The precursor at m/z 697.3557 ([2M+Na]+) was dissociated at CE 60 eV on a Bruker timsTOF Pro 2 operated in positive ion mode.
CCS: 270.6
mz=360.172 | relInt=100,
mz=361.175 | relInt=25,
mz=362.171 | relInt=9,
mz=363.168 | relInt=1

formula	C17H27N3O2S
